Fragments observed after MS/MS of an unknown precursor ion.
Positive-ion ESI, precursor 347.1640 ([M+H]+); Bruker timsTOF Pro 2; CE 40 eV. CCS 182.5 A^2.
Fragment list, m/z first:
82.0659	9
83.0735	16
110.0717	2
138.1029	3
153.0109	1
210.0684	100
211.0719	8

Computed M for [M+H]+: 347.1640 - 1.0073 = 346.1567
Against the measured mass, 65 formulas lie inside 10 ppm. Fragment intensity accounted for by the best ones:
C14H24FN4O3P -0.8 ppm, 100%
C18H23ClN4O +2.0 ppm, 100%
C16H22N6OS -2.5 ppm, 100%
C17H23N4O2P +2.5 ppm, 100%
C16H19FN6O2 +4.0 ppm, 100%
The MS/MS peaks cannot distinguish C18H23ClN4O from C16H22N6OS. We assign C18H23ClN4O (+2.0 ppm error, RDBE 9).
Formulas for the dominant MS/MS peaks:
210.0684 C11H13ClNO+, loss of C7H11N3
138.1029 C7H12N3+, loss of C11H12ClNO
83.0735 C5H9N+, loss of C13H15ClN3O
82.0659 C5H8N+, loss of C13H16ClN3O
Match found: C18H23ClN4O / Cn1c(CN2CCC(Oc3ccccc3Cl)C2)nnc1C1CCC1
